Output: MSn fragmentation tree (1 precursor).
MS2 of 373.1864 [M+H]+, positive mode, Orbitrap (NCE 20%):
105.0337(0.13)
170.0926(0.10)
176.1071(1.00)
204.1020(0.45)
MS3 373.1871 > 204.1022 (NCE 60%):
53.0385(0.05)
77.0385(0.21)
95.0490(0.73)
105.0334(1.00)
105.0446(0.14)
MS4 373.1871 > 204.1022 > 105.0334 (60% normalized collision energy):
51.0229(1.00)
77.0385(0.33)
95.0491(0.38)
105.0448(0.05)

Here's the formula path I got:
C19H25N4O4+ -(C7H11N3O2)-> C12H14NO2+ -(C5H9NO)-> C7H5O+
Formula:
C19H24N4O4
Which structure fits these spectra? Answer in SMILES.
CC(C)C(NC(=O)c1ccccc1)C(=O)NCc1cc(=O)n(C)c(=O)n1C
